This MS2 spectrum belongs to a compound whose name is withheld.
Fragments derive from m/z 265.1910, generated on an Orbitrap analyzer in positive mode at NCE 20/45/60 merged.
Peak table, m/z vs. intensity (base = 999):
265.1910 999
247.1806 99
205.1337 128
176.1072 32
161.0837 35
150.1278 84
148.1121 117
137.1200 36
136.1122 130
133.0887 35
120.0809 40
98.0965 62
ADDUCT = [M+H]+
FORMULA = C15H24N2O2
NP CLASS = Alkaloids > Lysine alkaloids
SMILES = O=C1CCCC2C3CCC[N+]4([O-])CCCC(CN12)C34
NAME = Oxymatrine
